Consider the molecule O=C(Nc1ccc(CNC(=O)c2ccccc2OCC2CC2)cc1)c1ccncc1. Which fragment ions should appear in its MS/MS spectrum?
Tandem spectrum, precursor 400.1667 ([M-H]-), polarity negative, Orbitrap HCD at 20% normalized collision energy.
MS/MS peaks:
41.9981:29 136.0399:31 190.0866:221 400.1665:999
